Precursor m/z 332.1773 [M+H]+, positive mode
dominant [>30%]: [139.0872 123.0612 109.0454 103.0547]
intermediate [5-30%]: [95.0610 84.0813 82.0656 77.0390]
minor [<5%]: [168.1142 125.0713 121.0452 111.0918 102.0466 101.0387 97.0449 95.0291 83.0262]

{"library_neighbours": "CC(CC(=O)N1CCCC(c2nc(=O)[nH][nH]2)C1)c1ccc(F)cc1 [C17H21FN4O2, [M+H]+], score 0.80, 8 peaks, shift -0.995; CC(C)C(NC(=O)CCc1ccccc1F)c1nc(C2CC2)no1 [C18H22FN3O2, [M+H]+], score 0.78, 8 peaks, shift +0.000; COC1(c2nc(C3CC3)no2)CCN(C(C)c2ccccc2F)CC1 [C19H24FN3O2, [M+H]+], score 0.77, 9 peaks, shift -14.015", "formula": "C18H22FN3O2", "smiles": "Cc1noc(C2CCCN(C(=O)CC(C)c3cccc(F)c3)C2)n1", "instrument": "Bruker timsTOF Pro 2", "collision_energy": "60 eV", "ccs": "169.7"}
